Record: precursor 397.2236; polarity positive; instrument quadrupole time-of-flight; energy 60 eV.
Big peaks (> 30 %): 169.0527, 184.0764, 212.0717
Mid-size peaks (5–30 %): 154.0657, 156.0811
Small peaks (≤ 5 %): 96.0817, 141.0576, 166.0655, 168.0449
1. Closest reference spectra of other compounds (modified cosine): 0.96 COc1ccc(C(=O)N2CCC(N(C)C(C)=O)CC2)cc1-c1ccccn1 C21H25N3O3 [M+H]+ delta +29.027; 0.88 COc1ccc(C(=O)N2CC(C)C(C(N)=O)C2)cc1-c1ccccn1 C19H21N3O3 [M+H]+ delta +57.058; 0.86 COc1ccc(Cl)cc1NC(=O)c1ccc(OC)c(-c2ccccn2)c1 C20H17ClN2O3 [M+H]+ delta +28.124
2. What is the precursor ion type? [M+H]+
3. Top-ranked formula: C22H28N4O3
4. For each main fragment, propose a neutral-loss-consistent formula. 212.0717 C13H10NO2+; 184.0764 C12H10NO+; 168.0449 C11H6NO+; 156.0811 C11H10N+; 154.0657 C11H8N+; 141.0576 C10H7N+
5. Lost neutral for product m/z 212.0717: C9H19N3O
6. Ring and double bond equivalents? 11
7. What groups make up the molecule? amide; methoxy; tertiary amine; benzene ring; pyridine; piperidine
8. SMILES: COc1ccc(C(=O)NC2CCN(CC(=O)N(C)C)CC2)cc1-c1ccccn1
